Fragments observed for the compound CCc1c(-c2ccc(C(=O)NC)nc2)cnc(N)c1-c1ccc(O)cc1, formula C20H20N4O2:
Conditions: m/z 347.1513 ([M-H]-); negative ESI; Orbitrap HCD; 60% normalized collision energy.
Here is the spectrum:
mz,intensity,formula
41.0029,3,C2HO-
132.0451,3,
232.0872,8,C15H10N3-
234.0788,4,
246.1028,3,C16H12N3-
248.1184,14,C16H14N3-
274.0975,100,C17H12N3O-
290.1287,15,C18H16N3O-
305.1399,2,C18H17N4O-
331.1187,18,C19H15N4O2-
